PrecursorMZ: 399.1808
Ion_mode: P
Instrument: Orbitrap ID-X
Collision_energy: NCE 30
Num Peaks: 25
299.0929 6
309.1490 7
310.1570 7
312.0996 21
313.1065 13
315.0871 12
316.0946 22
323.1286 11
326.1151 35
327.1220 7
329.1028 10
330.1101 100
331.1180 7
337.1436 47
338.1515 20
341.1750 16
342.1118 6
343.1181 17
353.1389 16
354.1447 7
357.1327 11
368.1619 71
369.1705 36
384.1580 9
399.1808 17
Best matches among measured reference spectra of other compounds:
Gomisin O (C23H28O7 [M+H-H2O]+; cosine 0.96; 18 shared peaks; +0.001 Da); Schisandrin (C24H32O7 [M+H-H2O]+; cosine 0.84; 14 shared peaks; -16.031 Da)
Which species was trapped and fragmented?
[M+H-H2O]+
Molecule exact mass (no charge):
416.1835
Formulas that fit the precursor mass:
C21H28ClF3N2O (-0.3 ppm), C17H34Cl2N2O5 (-0.9 ppm), C23H28O7 (+1.4 ppm), C18H38Cl2N2S2 (-3.0 ppm), C21H33FO3S2 (-3.4 ppm); 68 CHNOPSFCl formulas within 5 ppm
Empirical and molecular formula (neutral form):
C23H28O7
Identify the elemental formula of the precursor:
C23H27O6+
Into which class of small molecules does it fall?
Phenylpropanoids and polyketides > Tannins > Hydrolyzable tannins
Elucidated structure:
C1Oc2cc3c(c(OC)c2O1)-c1c(cc(OC)c(OC)c1OC)CC(C)(O)C(C)C3
Compound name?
Schisandrol B
